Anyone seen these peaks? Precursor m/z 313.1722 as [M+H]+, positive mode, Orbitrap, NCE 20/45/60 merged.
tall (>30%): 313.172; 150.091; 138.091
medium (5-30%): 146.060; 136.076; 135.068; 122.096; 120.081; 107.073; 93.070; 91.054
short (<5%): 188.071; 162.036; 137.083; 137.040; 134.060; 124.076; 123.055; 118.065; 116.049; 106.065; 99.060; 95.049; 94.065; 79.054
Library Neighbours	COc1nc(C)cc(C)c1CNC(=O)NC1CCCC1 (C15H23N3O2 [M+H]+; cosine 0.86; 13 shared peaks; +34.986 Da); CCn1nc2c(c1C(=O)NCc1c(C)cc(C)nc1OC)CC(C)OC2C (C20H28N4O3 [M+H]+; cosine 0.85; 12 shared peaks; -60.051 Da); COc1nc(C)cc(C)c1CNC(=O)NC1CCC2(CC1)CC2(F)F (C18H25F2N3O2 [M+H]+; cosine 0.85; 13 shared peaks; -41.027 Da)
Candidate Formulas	C16H22F2N2O2 (0.0 ppm), C11H20N8O3 (-2.9 ppm), C19H24N2S (-3.5 ppm), C12H29N2O3PS (+4.1 ppm); 15 CHNOPSFCl formulas within 5 ppm
Formula	C16H22F2N2O2
Fragments	150.091 C9H12NO+, 146.060 C9H8NO+, 138.091 C8H12NO+, 135.068 C8H9NO+, 120.081 C8H10N+
Smiles	COc1nc(C)cc(C)c1CNC(=O)C1CCC(F)(F)CC1
Name	4,4-difluoro-N-[(2-methoxy-4,6-dimethylpyridin-3-yl)methyl]cyclohexane-1-carboxamide
